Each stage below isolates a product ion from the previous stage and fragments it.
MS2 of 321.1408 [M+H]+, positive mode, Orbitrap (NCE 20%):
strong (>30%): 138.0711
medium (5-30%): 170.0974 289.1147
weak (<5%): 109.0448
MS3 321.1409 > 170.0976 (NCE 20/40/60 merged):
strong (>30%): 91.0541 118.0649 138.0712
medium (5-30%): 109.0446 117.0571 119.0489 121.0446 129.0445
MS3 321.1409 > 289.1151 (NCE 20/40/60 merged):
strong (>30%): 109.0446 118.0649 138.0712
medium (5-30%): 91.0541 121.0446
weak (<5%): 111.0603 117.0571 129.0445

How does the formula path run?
C17H19F2N2O2+ -(C8H6FNO)-> C9H13FNO+
C17H19F2N2O2+ -(CH4O)-> C16H15F2N2O+
{"formula": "C17H18F2N2O2", "smiles": "COC(CNC(=O)NCc1ccc(F)cc1)c1cccc(F)c1"}
